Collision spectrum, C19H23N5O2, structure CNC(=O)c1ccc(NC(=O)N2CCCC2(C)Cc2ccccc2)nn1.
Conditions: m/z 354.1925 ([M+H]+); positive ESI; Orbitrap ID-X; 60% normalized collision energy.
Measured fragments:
56.050:7[C3H6N+] 58.029:28[C2H4NO+] 79.029:10[C4H3N2+] 81.070:9[C6H9+] 84.081:95[C5H10N+] 91.054:100[C7H7+] 96.056:23[C4H6N3+] 105.070:23[C8H9+] 117.070:28[C9H9+] 129.070:5[C10H9+] 131.086:10[C10H11+] 140.046:11 146.097:5[C10H12N+] 153.077:48[C6H9N4O+] 160.112:9[C11H14N+] 202.123:56[C13H16NO+]
